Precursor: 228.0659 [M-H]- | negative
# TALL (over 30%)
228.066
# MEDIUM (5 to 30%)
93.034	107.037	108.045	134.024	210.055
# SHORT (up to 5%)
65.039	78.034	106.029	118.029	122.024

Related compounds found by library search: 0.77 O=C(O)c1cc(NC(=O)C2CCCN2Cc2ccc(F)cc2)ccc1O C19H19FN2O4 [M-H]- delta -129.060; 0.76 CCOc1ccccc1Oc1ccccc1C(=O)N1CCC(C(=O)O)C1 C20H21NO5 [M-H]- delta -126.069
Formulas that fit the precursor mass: C7H12N5O2P (+1.4 ppm), C11H13F2NS (-2.2 ppm), C8H11F4NO2 (+2.6 ppm), C13H11NO3 (-3.1 ppm), C5H13ClFN5O2 (-4.4 ppm); 7 CHNOPSFCl formulas within 5 ppm
Composition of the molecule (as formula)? C13H11NO3
Assign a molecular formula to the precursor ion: C13H10NO3-
Which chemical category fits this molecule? Anilides
Structure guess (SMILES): O=C(Nc1ccc(O)cc1)c1ccccc1O
Known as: osalmid
Instrument: Orbitrap ID-X
Collision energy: NCE 20/45/60 merged
